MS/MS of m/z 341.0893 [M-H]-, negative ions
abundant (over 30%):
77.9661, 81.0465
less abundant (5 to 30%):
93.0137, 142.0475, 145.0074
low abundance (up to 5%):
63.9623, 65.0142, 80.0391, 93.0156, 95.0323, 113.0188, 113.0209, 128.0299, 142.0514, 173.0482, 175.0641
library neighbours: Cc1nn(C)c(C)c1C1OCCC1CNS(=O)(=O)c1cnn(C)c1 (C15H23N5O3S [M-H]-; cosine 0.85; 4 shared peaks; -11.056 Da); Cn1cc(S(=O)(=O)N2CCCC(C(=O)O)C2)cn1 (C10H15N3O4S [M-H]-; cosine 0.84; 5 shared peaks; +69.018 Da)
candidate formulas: C14H16F2N4O2S (+1.1 ppm), C17H18N4S2 (-2.1 ppm), C16H17ClF2N2O2 (+5.6 ppm), C15H17F2N2O3P (+6.1 ppm); 91 CHNOPSFCl formulas within 10 ppm
formula: C14H16F2N4O2S
precursor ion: C14H15F2N4O2S-
fragments: 145.0074 C4H5N2O2S-; 93.0137 C6H2F-; 77.9661 NO2S-
smiles: c1(N2CCC(NS(=O)(=O)c3cnn(C)c3)C2)ccc(F)cc1F
name: N-[1-(2,4-difluorophenyl)pyrrolidin-3-yl]-1-methyl-1H-pyrazole-4-sulfonamide
instrument: Bruker timsTOF Pro 2
collision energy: 60 eV
ccs: 179.1
